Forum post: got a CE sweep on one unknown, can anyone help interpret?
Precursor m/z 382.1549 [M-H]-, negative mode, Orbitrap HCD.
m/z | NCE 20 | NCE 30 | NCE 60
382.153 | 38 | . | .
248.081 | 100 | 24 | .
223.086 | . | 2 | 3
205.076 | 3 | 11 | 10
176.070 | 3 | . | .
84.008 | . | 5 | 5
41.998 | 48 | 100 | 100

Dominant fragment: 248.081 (C15H10N3O-) at low energy, 41.998 (CNO-) at high energy.
- Label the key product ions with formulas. 248.081 C15H10N3O-; 205.076 C14H9N2-; 41.998 CNO-
- Which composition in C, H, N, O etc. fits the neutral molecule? C24H21N3O2
- Annotated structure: O=C(NC(CO)Cc1ccccc1)c1cc(-c2ccccn2)nc2ccccc12
